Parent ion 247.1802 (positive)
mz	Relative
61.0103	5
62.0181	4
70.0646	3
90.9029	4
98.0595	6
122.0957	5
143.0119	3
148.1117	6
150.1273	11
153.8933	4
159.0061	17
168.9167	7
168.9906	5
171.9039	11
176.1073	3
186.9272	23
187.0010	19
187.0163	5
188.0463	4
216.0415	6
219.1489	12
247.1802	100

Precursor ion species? [M+H-H2O]+
Which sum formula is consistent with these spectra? C15H24N2O2
Which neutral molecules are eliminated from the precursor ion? C2H4 (ethylene) to 219.1489
NP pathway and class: Alkaloids; Lysine alkaloids
Assigned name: Oxysophoridine
Tentative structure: O=C1CCCC2C3CCC[N+]4([O-])CCCC(CN12)C34
From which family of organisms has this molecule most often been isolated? Fabaceae
Instrument: Orbitrap ID-X
CE: merged NCE 20/45/60
